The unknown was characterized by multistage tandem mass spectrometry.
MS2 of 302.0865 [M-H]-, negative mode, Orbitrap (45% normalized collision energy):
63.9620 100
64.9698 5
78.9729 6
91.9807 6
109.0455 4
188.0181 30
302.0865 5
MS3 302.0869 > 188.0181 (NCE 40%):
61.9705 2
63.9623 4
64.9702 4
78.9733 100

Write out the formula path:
C13H17FNO4S- -(C6H10O2)-> C7H7FNO2S-
Q: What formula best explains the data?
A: C13H18FNO4S
Q: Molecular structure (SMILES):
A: O=S(=O)(Cc1cccc(F)c1)NCC1(O)CCOCC1
